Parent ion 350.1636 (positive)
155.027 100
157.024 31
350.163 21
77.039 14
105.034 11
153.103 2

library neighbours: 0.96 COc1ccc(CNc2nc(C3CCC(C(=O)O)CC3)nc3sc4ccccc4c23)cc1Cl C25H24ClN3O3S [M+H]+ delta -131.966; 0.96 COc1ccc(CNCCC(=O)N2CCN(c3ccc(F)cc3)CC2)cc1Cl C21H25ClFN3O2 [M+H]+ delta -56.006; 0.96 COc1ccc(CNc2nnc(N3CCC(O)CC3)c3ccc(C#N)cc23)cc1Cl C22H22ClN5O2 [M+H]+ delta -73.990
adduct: [M+H]+
neutral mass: 349.1557
candidate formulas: C18H24ClN3O2 (+1.8 ppm), C16H20FN5O3 (+3.7 ppm), C11H26F3N5S2 (-5.3 ppm), C19H19N5O2 (+7.0 ppm), C14H20ClN9 (+9.5 ppm); 54 CHNOPSFCl formulas within 10 ppm
formula: C18H24ClN3O2
fragments: 155.027 C8H8ClO+; 105.034 C7H5O+; 77.039 C6H5+
smiles: c1cc(CN2CCCC(c3nnc(CC)o3)C2C)cc(Cl)c1OC
instrument: Bruker timsTOF Pro 2
collision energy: 20/40/60 eV combined
ccs: 186.7
